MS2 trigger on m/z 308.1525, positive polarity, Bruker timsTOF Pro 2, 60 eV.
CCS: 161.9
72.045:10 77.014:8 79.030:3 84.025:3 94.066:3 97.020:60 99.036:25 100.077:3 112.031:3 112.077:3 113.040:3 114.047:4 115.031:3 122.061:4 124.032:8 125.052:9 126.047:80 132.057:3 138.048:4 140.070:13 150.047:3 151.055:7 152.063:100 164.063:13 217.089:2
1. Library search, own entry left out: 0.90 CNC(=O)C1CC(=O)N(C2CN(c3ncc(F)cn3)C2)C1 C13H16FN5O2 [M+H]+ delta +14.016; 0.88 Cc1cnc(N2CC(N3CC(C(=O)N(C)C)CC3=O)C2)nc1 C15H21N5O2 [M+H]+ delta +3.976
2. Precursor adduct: [M+H]+
3. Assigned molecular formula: C14H18FN5O2
4. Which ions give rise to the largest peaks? 152.063 C7H7FN3+; 126.047 C5H5FN3+; 97.020 C4H2FN2+
5. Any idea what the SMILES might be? N1(c2ncc(F)cn2)CC(N2CC(C(=O)N(C)C)CC2=O)C1
